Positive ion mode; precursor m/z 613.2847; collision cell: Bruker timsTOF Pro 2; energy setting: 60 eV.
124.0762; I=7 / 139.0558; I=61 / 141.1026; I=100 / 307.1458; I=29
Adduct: [2M+H]+
Formula: C16H19FN2O3
Fragments: 307.1458 C16H20FN2O3+, 141.1026 C7H13N2O+, 139.0558 C8H8FO+
Rdbe: 8
Smiles: c1c(CC(=O)N2CCCC3C(=O)NCC32)ccc(OC)c1F
